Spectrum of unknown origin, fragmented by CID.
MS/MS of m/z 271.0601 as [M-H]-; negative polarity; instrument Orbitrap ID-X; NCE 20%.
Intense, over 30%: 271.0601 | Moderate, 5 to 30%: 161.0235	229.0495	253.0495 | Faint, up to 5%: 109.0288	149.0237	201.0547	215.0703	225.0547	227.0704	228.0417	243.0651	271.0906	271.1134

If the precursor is [M-H]-, then M = 271.0601 + 1.0073 = 272.0674 Da.
Within 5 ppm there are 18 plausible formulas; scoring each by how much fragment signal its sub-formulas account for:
C9H13N4O4P -0.2 ppm, 76%
C8H9FN6O4 +1.6 ppm, 76%
C13H14F2O2S -3.2 ppm, 100%
C15H12O5 -4.0 ppm, 100%
Tie-break: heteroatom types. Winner C15H12O5 (-4.0 ppm, RDBE 10); runner-up C13H14F2O2S needs more element kinds.
Fragment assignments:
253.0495 C15H9O4-, loss of water (H2O)
229.0495 C13H9O4-, loss of C2H2O
161.0235 C9H5O3-, loss of C6H6O2
Result: Protosappanin A | C15H12O5 | O=C1COc2cc(O)ccc2-c2cc(O)c(O)cc2C1
Class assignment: Organic oxygen compounds > Organooxygen compounds
